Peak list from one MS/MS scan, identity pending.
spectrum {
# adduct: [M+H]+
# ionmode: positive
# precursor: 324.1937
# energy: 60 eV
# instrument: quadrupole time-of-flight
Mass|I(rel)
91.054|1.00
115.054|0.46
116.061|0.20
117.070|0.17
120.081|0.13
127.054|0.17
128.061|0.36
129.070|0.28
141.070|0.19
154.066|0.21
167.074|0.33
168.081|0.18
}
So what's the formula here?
C17H21N7
Identify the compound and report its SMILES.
C(Nc1ccc2nnnn2n1)C1CCCN(C)C1c1ccccc1
